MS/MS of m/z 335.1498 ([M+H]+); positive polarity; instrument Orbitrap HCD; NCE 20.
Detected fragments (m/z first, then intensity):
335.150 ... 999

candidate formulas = C19H18N4O2 (-1.4 ppm), C11H20ClFN8O (-2.2 ppm), C13H23ClF4N2O (-2.9 ppm); 29 CHNOPSFCl formulas within 5 ppm
formula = C19H18N4O2
